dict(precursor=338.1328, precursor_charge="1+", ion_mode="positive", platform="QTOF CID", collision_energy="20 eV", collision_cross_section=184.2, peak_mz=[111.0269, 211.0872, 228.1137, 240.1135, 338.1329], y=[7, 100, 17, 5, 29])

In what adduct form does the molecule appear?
[M+H]+
Molecular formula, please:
C19H19N3OS
Which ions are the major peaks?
240.1135 C14H14N3O+; 228.1137 C13H14N3O+; 211.0872 C13H11N2O+; 111.0269 C6H7S+
Identify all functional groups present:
amide, benzene ring, thiophene, pyrazole
What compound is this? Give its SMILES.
O=C(NCCc1cccs1)c1cc(C2CC2)nn1-c1ccccc1
